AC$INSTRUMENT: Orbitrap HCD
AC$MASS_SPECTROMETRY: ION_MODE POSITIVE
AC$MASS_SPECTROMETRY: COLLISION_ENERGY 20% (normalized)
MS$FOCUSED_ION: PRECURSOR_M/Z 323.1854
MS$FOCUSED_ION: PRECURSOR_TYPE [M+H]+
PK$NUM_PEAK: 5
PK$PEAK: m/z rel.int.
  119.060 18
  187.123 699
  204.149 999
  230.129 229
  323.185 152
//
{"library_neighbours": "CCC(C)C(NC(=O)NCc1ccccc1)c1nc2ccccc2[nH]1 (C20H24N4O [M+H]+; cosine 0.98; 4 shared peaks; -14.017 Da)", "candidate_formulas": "C13H27ClN4O3 (+3.0 ppm), C15H27FO6 (-3.2 ppm), C12H27N4O4P (+3.5 ppm), C19H22N4O (-3.8 ppm), C19H27FOS (+4.5 ppm); 14 CHNOPSFCl formulas within 5 ppm", "formula": "C19H22N4O", "smiles": "CCC(C)C(NC(=O)Nc1ccccc1)c1nc2ccccc2[nH]1"}
